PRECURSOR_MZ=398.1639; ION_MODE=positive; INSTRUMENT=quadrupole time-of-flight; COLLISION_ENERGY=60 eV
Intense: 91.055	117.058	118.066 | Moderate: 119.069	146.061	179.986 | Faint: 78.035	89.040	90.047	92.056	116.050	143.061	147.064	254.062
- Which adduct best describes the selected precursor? [M+H]+
- What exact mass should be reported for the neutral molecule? 397.1557
- From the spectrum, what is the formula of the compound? C22H24ClN3O2
- Compound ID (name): N-[3-chloro-4-(2-methylpiperidine-1-carbonyl)phenyl]-1-(pyridin-2-yl)cyclopropane-1-carboxamide
- Structure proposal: CC1CCCCN1C(=O)c1ccc(NC(=O)C2(c3ccccn3)CC2)cc1Cl
